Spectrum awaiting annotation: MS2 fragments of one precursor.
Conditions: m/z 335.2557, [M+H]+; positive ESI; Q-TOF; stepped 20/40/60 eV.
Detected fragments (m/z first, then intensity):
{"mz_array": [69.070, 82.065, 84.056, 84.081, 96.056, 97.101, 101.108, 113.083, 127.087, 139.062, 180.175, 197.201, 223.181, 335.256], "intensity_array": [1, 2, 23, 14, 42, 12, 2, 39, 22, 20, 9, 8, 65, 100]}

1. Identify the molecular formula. C17H30N6O
2. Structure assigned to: 3-[(1-methyl-1H-1,2,4-triazol-5-yl)methyl]-1-[1-(4-methylcyclohexyl)piperidin-4-yl]urea
3. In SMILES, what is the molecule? CC1CCC(N2CCC(NC(=O)NCc3ncnn3C)CC2)CC1
